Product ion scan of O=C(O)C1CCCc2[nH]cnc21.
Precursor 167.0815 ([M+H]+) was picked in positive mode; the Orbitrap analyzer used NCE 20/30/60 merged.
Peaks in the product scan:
	67.054 13.1 [C5H7+]
	77.038 3.6
	80.049 2.6 [C5H6N+]
	94.065 24.7 [C6H8N+]
	95.049 6.3
	104.049 10.6 [C7H6N+]
	119.060 3.6 [C7H7N2+]
	121.076 100.0 [C7H9N2+]
	167.082 27.4 [C8H11N2O2+]
